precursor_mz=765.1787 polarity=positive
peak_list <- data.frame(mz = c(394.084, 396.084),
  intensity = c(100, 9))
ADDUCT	[2M+Na]+
FORMULA	C18H17N3O4S
INSTRUMENT	Bruker timsTOF Pro 2
COLLISION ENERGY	stepped 20/40/60 eV
CCS	285.1
